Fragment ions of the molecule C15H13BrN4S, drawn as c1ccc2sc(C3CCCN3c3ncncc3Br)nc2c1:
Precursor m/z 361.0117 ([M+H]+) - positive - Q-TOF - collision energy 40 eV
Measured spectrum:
mz[188.0536]=100; mz[173.0303]=32; mz[253.0551]=28; mz[281.0863]=15; mz[185.9671]=9; mz[186.0380]=5; mz[173.9669]=5; mz[211.9828]=4; mz[155.0733]=3
